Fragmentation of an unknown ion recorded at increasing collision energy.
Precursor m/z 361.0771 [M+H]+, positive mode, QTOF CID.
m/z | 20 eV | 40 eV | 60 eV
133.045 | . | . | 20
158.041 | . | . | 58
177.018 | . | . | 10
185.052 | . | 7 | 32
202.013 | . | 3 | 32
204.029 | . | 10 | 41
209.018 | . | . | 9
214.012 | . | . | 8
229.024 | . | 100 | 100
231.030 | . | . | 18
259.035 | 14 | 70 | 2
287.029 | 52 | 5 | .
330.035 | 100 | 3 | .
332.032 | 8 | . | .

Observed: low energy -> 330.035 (C15H9FN3O3S+) base peak; high energy -> 229.024 (C12H6FN2S+) base peak.
Question: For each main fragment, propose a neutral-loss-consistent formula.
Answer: 330.035 C15H9FN3O3S+, 287.029 C14H8FN2O2S+, 259.035 C13H8FN2OS+, 229.024 C12H6FN2S+
Question: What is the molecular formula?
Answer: C16H13FN4O3S
Question: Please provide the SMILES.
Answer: CNC(=O)NC(=O)COc1ncnc2scc(-c3ccc(F)cc3)c12
